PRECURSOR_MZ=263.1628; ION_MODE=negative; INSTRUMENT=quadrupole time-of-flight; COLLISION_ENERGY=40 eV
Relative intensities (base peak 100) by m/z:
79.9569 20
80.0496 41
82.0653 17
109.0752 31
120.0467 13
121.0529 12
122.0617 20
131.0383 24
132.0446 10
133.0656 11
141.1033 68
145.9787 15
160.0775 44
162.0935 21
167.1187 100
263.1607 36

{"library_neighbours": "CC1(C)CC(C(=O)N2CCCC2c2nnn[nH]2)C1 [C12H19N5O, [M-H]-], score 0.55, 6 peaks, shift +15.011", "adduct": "[M-H]-", "neutral_mass": "264.1699", "formula": "C12H20N6O", "precursor_ion": "C12H19N6O-", "fragments": "167.1187 C9H15N2O-; 160.0775 C10H10NO-; 141.1033 C7H13N2O-", "smiles": "CN(C)CC1(C(=O)N2CCCC2c2nnn[nH]2)CC1"}
